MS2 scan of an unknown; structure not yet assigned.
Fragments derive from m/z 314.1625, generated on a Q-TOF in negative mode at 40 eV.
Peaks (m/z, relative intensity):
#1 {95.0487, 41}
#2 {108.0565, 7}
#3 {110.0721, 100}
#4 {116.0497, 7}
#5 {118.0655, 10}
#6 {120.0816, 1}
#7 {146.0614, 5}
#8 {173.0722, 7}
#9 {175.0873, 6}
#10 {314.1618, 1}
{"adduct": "[M-H]-", "fragments": "118.0655 C8H8N-; 110.0721 C5H8N3-; 108.0565 C5H6N3-", "formula": "C16H21N5O2", "rdbe": "9", "name": "3-({[(1,3-dimethyl-1H-pyrazol-5-yl)carbamoyl]methyl}amino)-N,2-dimethylbenzamide", "smiles": "CNC(=O)c1cccc(NCC(=O)Nc2cc(C)nn2C)c1C"}
